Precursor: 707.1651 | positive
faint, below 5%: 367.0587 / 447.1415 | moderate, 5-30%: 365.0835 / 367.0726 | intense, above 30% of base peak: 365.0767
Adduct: [2M+Na]+
Formula: C17H15ClN4O2
Rdbe: 12
Instrument: Bruker timsTOF Pro 2
Collision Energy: 40 eV
Ccs: 246.1
